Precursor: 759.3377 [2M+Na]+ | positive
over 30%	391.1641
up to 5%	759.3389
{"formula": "C21H24N2O4", "instrument": "Bruker timsTOF Pro 2", "collision_energy": "20/40/60 eV combined", "ccs": "275.4"}
